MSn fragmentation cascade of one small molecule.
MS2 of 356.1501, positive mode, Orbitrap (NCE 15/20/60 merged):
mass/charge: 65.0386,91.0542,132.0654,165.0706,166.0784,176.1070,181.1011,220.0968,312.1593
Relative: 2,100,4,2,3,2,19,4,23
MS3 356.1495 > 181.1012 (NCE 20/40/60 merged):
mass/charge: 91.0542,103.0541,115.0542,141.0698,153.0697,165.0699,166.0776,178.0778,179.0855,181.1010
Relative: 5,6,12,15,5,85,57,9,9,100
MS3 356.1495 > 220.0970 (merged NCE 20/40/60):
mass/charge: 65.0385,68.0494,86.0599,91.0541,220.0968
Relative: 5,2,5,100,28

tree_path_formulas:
C20H22NO5+ -(C8H8O2)-> C12H14NO3+
Ionized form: [M+H]+
Based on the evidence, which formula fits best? C20H21NO5
Suggested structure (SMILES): O=C(OCc1ccccc1)C1CC(O)CN1C(=O)OCc1ccccc1
